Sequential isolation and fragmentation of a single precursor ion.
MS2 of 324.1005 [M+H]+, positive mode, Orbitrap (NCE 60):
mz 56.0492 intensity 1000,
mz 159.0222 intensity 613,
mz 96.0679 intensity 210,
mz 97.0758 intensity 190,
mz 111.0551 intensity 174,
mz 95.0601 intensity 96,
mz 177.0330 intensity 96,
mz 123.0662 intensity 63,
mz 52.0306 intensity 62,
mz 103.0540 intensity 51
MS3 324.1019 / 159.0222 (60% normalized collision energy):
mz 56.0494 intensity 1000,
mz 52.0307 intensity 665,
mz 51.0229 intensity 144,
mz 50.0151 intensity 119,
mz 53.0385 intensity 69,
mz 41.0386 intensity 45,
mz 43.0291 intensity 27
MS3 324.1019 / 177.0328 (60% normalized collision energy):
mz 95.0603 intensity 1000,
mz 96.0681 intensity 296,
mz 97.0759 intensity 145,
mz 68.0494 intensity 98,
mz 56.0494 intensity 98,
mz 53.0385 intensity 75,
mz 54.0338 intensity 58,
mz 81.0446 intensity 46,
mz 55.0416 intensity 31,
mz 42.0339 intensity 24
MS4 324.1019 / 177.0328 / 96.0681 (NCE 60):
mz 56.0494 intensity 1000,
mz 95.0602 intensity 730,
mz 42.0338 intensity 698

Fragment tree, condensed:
C14H18N3O4S+, minus C9H11NO2 gives C5H7N2O2S+
Formula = C14H17N3O4S
Smiles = O=S(=O)(NCC(C(=O)O)c1ccccc1)c1cnn(C)c1C
